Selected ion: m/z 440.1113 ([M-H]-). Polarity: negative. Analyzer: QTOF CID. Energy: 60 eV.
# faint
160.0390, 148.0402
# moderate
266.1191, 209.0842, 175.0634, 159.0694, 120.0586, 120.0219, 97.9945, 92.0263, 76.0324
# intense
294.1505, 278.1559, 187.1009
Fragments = 278.1559 C19H20NO-; 187.1009 C12H13NO-; 159.0694 C10H9NO-; 97.9945 C3H2N2S-; 76.0324 C6H4-
Formula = C22H23N3O3S2
Groups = amide; sulfonamide; benzene ring; thiazole
Smiles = O=C(c1ccc(S(=O)(=O)Nc2nccs2)cc1)N(Cc1ccccc1)CC1CCC1
